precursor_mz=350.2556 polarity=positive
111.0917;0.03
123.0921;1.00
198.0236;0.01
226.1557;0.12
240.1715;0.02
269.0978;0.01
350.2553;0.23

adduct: [M+H]+
neutral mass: 349.2478
candidate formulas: C18H31N5O2 (+1.6 ppm), C18H39NOS2 (+2.9 ppm), C16H36N3O3P (-3.2 ppm), C17H35NO6 (+5.4 ppm); 12 CHNOPSFCl formulas within 10 ppm
formula: C18H31N5O2
precursor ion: C18H32N5O2+
groups: amide; tertiary amine; piperazine; morpholine; pyrazole
smiles: CCc1nn(C)cc1CN1CCN(C(C)C(=O)N2CCOCC2)CC1
instrument: Bruker timsTOF Pro 2
collision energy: 20 eV
ccs: 186.1
